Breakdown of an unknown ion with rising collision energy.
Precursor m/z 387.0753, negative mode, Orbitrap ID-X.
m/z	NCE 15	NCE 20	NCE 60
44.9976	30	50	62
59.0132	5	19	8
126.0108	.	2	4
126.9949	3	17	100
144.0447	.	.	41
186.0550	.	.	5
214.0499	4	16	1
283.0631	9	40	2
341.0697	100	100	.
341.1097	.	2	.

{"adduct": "[M+HCOO]-", "fragments": "341.0697 C18H14ClN2O3-, 59.0132 C2H3O2-", "formula": "C18H15ClN2O3", "smiles": "O=C(COc1ccc(Cl)cc1)NCc1cncc(-c2ccco2)c1"}
